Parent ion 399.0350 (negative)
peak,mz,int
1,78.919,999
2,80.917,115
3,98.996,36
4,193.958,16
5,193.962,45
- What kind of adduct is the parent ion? [M-H]-
- Anyone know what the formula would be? C19H17BrN2O3
- Fragmentation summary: 193.962 C8H5BrN-; 78.919 Br-
- Notes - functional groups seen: ester; amide; methoxy; benzene ring; indole; aryl bromide
- Write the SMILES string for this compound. COC(=O)C(Cc1c[nH]c2ccccc12)NC(=O)c1ccccc1Br
- Instrument: Bruker timsTOF Pro 2
- Energy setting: 60 eV
- CCS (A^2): 182.2
